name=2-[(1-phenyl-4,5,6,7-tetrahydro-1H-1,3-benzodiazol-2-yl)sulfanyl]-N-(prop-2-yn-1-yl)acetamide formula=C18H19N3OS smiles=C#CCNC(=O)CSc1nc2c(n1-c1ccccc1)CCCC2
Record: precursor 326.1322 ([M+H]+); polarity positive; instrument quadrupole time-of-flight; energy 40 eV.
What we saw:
67.055 2.1 / 126.038 5.6 /
170.097 34.8 / 197.107 2.5 /
199.124 2.5 / 201.049 6.7 /
202.062 7.2 / 210.115 4.9 /
229.080 100.0 / 231.085 10.5 /
243.095 15.4 / 271.091 13.8
CCS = 180.4
